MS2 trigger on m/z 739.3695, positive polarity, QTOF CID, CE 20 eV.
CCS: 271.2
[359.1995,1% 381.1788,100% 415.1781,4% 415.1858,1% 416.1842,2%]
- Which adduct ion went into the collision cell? [2M+Na]+
- Monoisotopic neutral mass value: 358.1893
- What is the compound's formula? C20H26N2O4
- Report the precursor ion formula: C40H52N4NaO8+
- What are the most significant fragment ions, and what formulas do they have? 381.1788 C20H26N2NaO4+
